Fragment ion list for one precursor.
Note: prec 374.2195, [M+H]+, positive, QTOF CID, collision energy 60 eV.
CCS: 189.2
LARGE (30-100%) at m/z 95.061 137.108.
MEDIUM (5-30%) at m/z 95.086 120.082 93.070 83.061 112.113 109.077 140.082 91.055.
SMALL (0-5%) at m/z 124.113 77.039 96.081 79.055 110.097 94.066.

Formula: C19H27N5O3
Smiles: C1COCC1c1nc(C2(NC(=O)Cn3cc(C)cn3)CCCCCC2)no1
